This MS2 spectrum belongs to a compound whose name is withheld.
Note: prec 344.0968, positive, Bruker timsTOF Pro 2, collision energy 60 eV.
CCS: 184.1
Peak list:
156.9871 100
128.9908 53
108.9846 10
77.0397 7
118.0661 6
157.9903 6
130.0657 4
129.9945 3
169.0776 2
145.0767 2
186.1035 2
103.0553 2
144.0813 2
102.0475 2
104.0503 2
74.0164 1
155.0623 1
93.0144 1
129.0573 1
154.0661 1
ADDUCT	[M+H]+
FORMULA	C18H15ClFN3O
NAME	4-chloro-N-(3,5-dimethyl-1-phenyl-1H-pyrazol-4-yl)-2-fluorobenzamide
SMILES	Cc1nn(-c2ccccc2)c(C)c1NC(=O)c1ccc(Cl)cc1F
